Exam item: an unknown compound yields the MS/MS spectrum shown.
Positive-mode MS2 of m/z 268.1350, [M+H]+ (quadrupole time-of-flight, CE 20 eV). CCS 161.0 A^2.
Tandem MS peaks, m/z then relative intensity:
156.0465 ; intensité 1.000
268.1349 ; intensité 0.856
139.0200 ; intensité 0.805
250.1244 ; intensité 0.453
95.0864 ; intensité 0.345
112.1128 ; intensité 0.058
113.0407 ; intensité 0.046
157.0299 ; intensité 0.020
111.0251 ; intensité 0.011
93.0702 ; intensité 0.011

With [M+H]+ as the ion type, we get M = 268.1350 - 1.0073 = 267.1277.
Accurate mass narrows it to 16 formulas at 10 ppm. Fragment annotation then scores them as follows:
C7H18FN7OS -0.1 ppm, 99%
C14H18FNO3 +2.4 ppm, 100%
C9H19ClFN5O +5.6 ppm, 98%
C14H21NO2S -5.9 ppm, 99%
C17H17NO2 +6.7 ppm, 100%
Fragment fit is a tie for C14H18FNO3 and C17H17NO2. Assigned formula C14H18FNO3 (+2.4 ppm, RDBE 6).
Assigned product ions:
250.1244 C14H17FNO2+, loss of water (H2O)
156.0465 C7H7FNO2+, loss of C7H12O
139.0200 C7H4FO2+, loss of C7H15NO
113.0407 C6H6FO+, loss of C8H13NO2
112.1128 C7H14N+, loss of C7H5FO3
95.0864 C7H11+, loss of C7H8FNO3
Structural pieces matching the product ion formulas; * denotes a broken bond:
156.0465 *NC(=O)c1ccc(F)c(O)c1
139.0200 *C(=O)c1ccc(F)c(O)c1
113.0407 *c1ccc(F)c(O)c1
112.1128 *CC1CCCCC1N*
Conclusion: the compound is O=C(NC1CCCCC1CO)c1ccc(F)c(O)c1, formula C14H18FNO3.
